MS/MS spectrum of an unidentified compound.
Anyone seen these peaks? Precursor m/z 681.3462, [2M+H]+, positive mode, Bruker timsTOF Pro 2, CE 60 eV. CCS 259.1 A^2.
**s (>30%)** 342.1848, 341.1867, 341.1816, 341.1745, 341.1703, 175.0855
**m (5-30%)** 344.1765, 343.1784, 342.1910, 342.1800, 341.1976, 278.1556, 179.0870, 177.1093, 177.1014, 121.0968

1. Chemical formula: C19H21FN4O
2. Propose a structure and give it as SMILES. c1cc(N2CCCC2)ncc1C(=O)N1CCN(C)c2ccc(F)cc21
3. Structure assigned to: 6-fluoro-1-methyl-4-[6-(pyrrolidin-1-yl)pyridine-3-carbonyl]-1,2,3,4-tetrahydroquinoxaline
